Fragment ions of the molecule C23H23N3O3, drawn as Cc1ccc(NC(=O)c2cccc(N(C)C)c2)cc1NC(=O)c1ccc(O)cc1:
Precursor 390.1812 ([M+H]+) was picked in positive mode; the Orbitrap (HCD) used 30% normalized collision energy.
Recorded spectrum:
390.1813 (15, C23H24N3O3+), 372.1706 (30, C23H22N3O2+), 296.1397 (6, C17H18N3O2+), 270.1604 (100, C16H20N3O+), 252.1497 (2, C16H18N3+), 148.0756 (46, C9H10NO+), 122.0963 (36, C8H12N+), 121.0283 (61, C7H5O2+), 120.0807 (5, C8H10N+)
